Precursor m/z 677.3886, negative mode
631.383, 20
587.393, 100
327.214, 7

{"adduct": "[M+HCOO]-", "formula": "C36H56O9", "fragments": "631.383 C36H55O9-, 587.393 C35H55O7-", "class": "Lipids and lipid-like molecules > Prenol lipids > Terpene glycosides", "smiles": "CC1OC(OC2CCC3(C)C(CCC4(C)C3CC=C3C5CC(C)(C)CCC5(C(=O)O)CCC34C(=O)O)C2(C)C)C(O)C(O)C1O", "reported_from": "Isertia haenkeana", "instrument": "Orbitrap ID-X", "collision_energy": "NCE 15/20/60 merged"}
